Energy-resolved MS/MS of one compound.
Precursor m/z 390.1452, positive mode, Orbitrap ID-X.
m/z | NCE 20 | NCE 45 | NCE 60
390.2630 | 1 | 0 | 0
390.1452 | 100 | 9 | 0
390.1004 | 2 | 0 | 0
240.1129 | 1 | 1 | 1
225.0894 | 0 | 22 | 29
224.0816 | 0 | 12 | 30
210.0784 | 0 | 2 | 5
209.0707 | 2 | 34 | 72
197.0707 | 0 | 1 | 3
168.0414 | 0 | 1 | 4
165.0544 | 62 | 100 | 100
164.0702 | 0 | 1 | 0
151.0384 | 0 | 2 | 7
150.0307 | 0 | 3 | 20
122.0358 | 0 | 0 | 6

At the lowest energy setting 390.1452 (C22H20N3O4+) is the base peak; at the highest, 165.0544 (C9H9O3+) is.
PRECURSOR_TYPE: [M+H]+
What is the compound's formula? C22H19N3O4
Report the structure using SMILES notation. COc1cccc(OC)c1C(=O)NCc1ccc(-c2nc3ncccc3o2)cc1
